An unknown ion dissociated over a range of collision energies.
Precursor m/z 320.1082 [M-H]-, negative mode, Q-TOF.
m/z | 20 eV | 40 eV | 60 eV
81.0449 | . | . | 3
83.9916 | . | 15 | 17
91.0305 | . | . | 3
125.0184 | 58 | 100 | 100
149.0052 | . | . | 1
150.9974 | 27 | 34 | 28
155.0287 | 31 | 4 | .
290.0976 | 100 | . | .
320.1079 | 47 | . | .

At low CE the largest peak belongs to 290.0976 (C14H16N3O2S-); by high CE, 125.0184 (C5H5N2S-) is largest.
Anyone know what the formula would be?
C15H19N3O3S
Predicted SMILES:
O=C(NCC1CC2OC1C1CC21)Nc1nc2c(s1)COCC2
